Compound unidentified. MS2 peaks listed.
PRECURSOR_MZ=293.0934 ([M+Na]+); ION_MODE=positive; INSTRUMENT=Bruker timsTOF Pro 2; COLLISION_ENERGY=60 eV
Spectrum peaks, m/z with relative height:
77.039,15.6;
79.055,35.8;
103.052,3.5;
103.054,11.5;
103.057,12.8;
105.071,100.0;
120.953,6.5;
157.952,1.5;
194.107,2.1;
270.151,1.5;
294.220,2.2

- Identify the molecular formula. C12H18N2O3S
- Structural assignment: CS(=O)(=O)CCNC(=O)NCCc1ccccc1
- So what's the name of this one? 3-(2-methanesulfonylethyl)-1-(2-phenylethyl)urea
